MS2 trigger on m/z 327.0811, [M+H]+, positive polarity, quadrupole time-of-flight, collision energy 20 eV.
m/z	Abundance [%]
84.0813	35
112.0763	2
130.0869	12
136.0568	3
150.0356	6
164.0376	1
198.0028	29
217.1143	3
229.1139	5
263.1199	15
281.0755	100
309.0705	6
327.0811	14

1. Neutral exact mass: 326.0737
2. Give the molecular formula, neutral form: C14H15FN2O4S
3. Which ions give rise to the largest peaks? 309.0705 C14H14FN2O3S+, 281.0755 C13H14FN2O2S+, 198.0028 C8H5FNO2S+, 130.0869 C6H12NO2+, 84.0813 C5H10N+
4. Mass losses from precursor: H2O (water) to 309.0705; CH2O2 (formic acid (or H2O + CO)) to 281.0755
5. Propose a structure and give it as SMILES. CC1(C(=O)O)CCN(S(=O)(=O)c2c[nH]c3cccc(F)c23)C1
